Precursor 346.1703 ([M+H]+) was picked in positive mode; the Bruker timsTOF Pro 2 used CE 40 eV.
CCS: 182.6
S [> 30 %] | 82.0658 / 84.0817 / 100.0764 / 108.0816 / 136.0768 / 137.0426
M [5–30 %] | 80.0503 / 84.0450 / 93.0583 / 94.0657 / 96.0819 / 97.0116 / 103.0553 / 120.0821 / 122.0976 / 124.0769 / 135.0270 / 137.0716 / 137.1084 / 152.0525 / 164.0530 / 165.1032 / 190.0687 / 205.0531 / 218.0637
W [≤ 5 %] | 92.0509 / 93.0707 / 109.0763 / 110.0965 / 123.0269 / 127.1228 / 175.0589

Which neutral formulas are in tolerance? C12H26F2N3O4P (+0.4 ppm), C17H23N5OS (+2.0 ppm), C13H28FNO6S (+2.6 ppm), C19H24ClN3O (+6.5 ppm), C10H24FN5O7 (-8.6 ppm); 45 CHNOPSFCl formulas within 10 ppm. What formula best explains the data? C17H23N5OS. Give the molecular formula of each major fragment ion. 137.0426 C8H9S+; 84.0817 C5H10N+; 82.0658 C5H8N+. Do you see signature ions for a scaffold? 84.0817 = tetrahydropyridinium (piperidine type). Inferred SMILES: c1(C(=O)N2CCCC2c2cccs2)nnn(C2CCNCC2)c1C.
